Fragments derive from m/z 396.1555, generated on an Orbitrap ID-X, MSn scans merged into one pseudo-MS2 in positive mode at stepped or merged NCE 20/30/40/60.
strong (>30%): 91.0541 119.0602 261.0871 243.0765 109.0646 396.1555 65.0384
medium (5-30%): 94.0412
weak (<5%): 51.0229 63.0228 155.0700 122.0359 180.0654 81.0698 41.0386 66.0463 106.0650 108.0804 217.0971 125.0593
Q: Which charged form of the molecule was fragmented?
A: [M+H]+
Q: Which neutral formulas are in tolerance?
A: C21H21N3O5 (+0.3 ppm), C13H29Cl2F2N5S (-1.7 ppm), C22H25N3S2 (-1.9 ppm), C11H27F2N5O4S2 (+2.5 ppm); 62 CHNOPSFCl formulas within 5 ppm
Q: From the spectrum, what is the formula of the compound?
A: C21H21N3O5
Q: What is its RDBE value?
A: 13
Q: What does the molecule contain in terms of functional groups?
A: amide; methoxy; benzene ring
Q: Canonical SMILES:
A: COc1cc(NC(=O)c2nn(-c3ccc(C)cc3)c(=O)cc2OC)cc(OC)c1
